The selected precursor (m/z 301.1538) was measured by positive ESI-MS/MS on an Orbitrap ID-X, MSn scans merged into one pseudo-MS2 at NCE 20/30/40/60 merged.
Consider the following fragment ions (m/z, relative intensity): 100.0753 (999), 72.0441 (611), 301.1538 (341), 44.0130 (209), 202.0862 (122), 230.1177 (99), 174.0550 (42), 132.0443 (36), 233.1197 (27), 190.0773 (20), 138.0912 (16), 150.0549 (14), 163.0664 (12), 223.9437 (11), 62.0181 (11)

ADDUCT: [M+H]+
FORMULA: C17H20N2O3
NAME: 5-oxo-2,3-dihydro-1H,5H-pyrido[3,2,1-ij]quinolin-7-yl diethylcarbamate
SMILES: CCN(CC)C(=O)Oc1cc(=O)n2c3c(cccc13)CCC2
